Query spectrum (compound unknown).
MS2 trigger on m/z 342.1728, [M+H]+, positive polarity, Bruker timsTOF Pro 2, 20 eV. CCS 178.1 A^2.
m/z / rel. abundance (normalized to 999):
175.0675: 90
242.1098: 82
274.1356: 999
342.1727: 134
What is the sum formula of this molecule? C18H20FN5O
In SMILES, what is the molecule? COC1CC(c2ncc[nH]2)N(Cc2ccn(-c3ccccc3F)n2)C1
